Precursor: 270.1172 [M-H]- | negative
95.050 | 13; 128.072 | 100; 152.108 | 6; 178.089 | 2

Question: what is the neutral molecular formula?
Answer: C13H21NO3S
Question: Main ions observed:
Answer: 152.108 C9H14NO-; 128.072 C6H10NO2-; 95.050 C6H7O-
Question: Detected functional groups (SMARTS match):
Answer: carboxylic acid, amide, thioether, piperidine
Question: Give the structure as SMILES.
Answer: O=C(O)C1CCCCN1C(=O)CC1CCSCC1
Question: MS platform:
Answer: Bruker timsTOF Pro 2
Question: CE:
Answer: 60 eV
Question: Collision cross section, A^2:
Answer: 165.7
